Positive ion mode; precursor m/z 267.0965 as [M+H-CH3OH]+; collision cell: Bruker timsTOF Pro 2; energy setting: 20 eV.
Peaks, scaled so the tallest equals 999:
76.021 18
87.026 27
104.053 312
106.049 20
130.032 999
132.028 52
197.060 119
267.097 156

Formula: C14H19FN2O2S
Groups: methoxy, urea, thioether, benzene ring, aryl fluoride
Smiles: COC(CNC(=O)N1CCSCC1)c1ccc(F)cc1
Name: N-[2-(4-fluorophenyl)-2-methoxyethyl]thiomorpholine-4-carboxamide
